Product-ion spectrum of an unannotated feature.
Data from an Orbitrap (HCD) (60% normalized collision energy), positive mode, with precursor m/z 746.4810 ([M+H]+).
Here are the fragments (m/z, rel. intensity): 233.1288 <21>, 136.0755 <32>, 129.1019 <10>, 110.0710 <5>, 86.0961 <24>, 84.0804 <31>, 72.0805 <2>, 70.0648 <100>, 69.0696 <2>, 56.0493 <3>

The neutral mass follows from [M+H]+ as 746.4810 - 1.0073 = 745.4737 Da.
Filtering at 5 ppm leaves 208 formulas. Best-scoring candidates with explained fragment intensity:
C49H64ClN3O -0.1 ppm, 100%
C38H63N7O8 -0.1 ppm, 100%
C48H64N3O2P +0.1 ppm, 100%
C38H71N3O7S2 +0.5 ppm, 100%
C44H61F2N5O3 -0.7 ppm, 100%
Tied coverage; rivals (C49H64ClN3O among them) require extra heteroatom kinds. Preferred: C38H63N7O8, -0.1 ppm, RDBE 11.
Subformula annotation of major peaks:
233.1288 C13H17N2O2+, loss of C25H47N5O6
136.0755 C8H10NO+, loss of C30H54N6O7; tyrosine immonium
86.0961 C5H12N+, loss of C33H52N6O8; leucine/isoleucine immonium
84.0804 C5H10N+, loss of C33H54N6O8
70.0648 C4H8N+, loss of C34H56N6O8; pyrrolinium (proline/pyrrolidine immonium)
Bond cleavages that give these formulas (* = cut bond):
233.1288 *C(Cc1ccc(O)cc1)NC(=O)C1CCCN1*
136.0755 *NC(*)Cc1ccc(O)cc1
70.0648 *CCCCN
Compound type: Organic acids and derivatives > Carboxylic acids and derivatives > Amino acids, peptides, and analogues
The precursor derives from Neuromedin N (C38H63N7O8), SMILES CCC(C)C(NC(=O)C(Cc1ccc(O)cc1)NC(=O)C1CCCN1C(=O)C(NC(=O)C(N)CCCCN)C(C)CC)C(=O)NC(CC(C)C)C(=O)O.
